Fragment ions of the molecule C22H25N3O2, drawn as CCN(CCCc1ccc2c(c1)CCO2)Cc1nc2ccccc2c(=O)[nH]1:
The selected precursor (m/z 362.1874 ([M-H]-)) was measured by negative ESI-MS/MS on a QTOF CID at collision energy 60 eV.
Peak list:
small, ≤ 5 %: 116.0370 [C7H4N2-],202.0974 [C11H12N3O-]. medium, 5–30 %: 145.0405 [C8H5N2O-],157.0400 [C9H5N2O-],159.0559 [C9H7N2O-],186.0665 [C10H8N3O-]. large, > 30 %: 158.0485 [C9H6N2O-].
CCS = 190.2
